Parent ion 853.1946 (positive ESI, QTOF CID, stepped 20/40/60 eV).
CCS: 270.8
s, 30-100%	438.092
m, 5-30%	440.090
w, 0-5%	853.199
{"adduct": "[2M+Na]+", "neutral_mass": "415.1024", "formula": "C20H21N3O3S2"}
